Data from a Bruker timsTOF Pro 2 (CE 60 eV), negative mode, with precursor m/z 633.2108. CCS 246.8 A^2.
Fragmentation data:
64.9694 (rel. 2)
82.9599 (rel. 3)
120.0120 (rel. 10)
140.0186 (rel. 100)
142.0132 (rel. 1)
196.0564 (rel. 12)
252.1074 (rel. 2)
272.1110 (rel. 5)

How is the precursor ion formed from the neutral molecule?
[2M-H]-
Deduce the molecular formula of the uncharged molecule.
C14H20FNO4S
2D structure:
c1(CC(=O)O)c(C)cc(C)c(S(=O)(=O)N(C)CCF)c1C
Compound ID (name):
2-{3-[(2-fluoroethyl)(methyl)sulfamoyl]-2,4,6-trimethylphenyl}acetic acid
